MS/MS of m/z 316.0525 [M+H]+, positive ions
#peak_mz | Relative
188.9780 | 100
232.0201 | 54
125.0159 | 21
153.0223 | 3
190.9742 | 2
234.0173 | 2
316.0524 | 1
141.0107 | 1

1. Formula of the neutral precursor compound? C12H14ClN3O3S
2. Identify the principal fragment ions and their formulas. 232.0201 C9H11ClNO2S+, 188.9780 C7H6ClO2S+, 125.0159 C7H6Cl+
3. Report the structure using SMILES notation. O=S(=O)(c1ccc(Cl)cc1C)N(C)Cc1noc(C)n1
4. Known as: 4-chloro-N,2-dimethyl-N-[(5-methyl-1,2,4-oxadiazol-3-yl)methyl]benzene-1-sulfonamide
5. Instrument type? Bruker timsTOF Pro 2
6. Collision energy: 20 eV
7. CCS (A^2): 167.4
